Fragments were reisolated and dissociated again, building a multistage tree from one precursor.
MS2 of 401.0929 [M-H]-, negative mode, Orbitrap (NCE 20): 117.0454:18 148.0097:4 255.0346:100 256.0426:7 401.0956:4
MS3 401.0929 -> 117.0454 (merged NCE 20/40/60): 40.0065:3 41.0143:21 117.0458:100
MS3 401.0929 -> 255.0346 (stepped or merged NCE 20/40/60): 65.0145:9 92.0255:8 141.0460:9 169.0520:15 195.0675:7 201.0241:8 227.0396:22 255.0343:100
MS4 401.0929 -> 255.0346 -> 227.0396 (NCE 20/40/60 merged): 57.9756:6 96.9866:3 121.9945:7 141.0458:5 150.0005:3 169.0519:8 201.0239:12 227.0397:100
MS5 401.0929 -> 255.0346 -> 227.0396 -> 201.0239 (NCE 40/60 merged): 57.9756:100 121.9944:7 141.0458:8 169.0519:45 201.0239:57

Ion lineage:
C19H13N8OS- -(C7H6N4)-> C12H7N4OS- -(CO)-> C11H7N4S- -(C2H2)-> C9H5N4S-
Question: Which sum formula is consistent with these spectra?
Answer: C19H14N8OS
Question: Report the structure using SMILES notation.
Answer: O=c1cc(CSc2nnnn2-c2ccccc2)nc2nc(-c3ccccc3)[nH]n12
Question: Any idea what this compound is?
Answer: 2-phenyl-5-{[(1-phenyl-1H-tetrazol-5-yl)sulfanyl]methyl}[1,2,4]triazolo[1,5-a]pyrimidin-7(4H)-one
